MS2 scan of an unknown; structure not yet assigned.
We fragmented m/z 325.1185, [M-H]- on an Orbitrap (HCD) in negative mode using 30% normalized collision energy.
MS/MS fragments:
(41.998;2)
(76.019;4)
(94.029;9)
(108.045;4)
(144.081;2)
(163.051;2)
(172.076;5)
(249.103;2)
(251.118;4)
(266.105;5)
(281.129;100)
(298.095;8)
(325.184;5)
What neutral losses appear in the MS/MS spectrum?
CO2 (carbon dioxide) to 281.129
Predicted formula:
C18H18N2O4
Suggested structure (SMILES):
COc1cc(C(=O)O)nc(C(=O)NCC2(c3ccccc3)CC2)c1
